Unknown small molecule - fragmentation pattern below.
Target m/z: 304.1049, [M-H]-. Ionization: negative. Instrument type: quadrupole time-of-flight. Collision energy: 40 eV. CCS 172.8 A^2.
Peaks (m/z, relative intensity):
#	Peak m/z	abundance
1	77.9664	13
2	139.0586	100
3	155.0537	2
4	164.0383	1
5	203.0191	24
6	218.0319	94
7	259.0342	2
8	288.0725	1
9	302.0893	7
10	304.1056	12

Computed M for [M-H]-: 304.1049 + 1.0073 = 305.1122
Note: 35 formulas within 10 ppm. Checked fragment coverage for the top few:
C13H23NO3S2 +0.8 ppm, 100%
C13H18ClF2N3O +5.0 ppm, 100%
C12H18F2N3O2P +5.6 ppm, 100%
C11H14F3N5O2 +7.3 ppm, 95%
C13H20FNO4S +8.1 ppm, 100%
Parsimony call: C13H23NO3S2 (+0.8 ppm, RDBE 3) beats C13H18ClF2N3O, which covers the fragments equally but needs more heteroatom kinds.
Explained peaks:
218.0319 C8H12NO2S2-, loss of C5H10O
203.0191 C8H11O2S2-, loss of C5H11NO
139.0586 C8H11S-, loss of C5H11NO3S
77.9664 NO2S-, loss of C13H22OS
Pretty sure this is CC(C)C(CO)NS(=O)(=O)c1ccc(C(C)(C)C)s1 - formula checks out as C13H23NO3S2.
